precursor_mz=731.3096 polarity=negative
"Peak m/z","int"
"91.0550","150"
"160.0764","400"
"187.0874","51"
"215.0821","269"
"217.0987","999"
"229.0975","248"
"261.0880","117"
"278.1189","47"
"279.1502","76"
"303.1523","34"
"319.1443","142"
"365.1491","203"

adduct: [2M-H]-
neutral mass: 366.1580
formula: C21H22N2O4
fragments: 365.1491 C21H21N2O4-, 229.0975 C13H13N2O2-, 217.0987 C12H13N2O2-, 215.0821 C12H11N2O2-, 160.0764 C10H10NO-
groups: carboxylic acid, amide, benzene ring
smiles: C1Cc2cc(C(=O)N(CCc3ccccc3)CC(=O)O)ccc2N1C(C)=O
name: 2-[1-(1-acetyl-2,3-dihydro-1H-indol-5-yl)-N-(2-phenylethyl)formamido]acetic acid
instrument: Bruker timsTOF Pro 2
collision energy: 60 eV
ccs: 266.1
